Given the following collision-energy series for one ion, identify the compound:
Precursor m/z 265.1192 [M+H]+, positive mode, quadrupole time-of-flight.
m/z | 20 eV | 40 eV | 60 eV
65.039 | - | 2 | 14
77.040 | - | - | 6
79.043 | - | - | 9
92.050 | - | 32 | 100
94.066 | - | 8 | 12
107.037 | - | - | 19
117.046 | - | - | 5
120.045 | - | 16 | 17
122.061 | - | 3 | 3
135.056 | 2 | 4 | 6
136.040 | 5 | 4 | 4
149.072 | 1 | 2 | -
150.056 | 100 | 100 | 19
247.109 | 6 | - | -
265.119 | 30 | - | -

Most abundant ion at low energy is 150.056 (C8H8NO2+); at high energy it is 92.050 (C6H6N+).
- Annotate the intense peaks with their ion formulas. 150.056 C8H8NO2+, 120.045 C7H6NO+, 107.037 C6H5NO+, 94.066 C6H8N+, 92.050 C6H6N+, 65.039 C5H5+
- Which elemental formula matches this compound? C13H16N2O4
- Structure, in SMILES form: COc1nc(C)ccc1C(=O)NC1CC(C(=O)O)C1
